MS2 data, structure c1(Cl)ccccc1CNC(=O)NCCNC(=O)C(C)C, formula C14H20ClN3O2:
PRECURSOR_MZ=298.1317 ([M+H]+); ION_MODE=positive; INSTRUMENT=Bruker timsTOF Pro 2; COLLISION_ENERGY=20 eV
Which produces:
87.0562 85 "C3H7N2O+" | 114.0920 100 "C6H12NO+" | 125.0162 61 "C7H6Cl+" | 131.1184 56 "C6H15N2O+" | 142.0423 77 "C7H9ClN+" | 157.0976 54 "C7H13N2O2+" | 211.0644 7 "C10H12ClN2O+"
CCS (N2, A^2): 172.5
